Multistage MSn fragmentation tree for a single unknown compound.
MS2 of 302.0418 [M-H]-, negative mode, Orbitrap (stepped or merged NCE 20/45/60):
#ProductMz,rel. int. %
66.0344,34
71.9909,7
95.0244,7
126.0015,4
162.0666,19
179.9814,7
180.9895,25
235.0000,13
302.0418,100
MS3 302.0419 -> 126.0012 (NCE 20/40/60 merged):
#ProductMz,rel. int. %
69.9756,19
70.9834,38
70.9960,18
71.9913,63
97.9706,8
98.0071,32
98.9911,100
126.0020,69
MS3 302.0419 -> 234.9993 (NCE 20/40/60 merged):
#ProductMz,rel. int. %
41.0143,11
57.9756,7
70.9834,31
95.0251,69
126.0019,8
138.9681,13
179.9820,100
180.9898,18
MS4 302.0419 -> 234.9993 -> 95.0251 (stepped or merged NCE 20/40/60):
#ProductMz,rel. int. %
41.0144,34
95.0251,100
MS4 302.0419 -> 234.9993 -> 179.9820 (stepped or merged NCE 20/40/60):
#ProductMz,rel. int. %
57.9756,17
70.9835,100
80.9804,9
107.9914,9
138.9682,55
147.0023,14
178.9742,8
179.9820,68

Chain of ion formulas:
C14H12N3OS2- -(C9H8N2S)-> C5H4NOS-
C14H12N3OS2- -(C4H5N)-> C10H7N2OS2- -(C3H3O)-> C7H4N2S2-
1. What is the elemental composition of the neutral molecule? C14H13N3OS2
2. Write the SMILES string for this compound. O=C(CCn1cccc1)Nc1nc(-c2cccs2)cs1
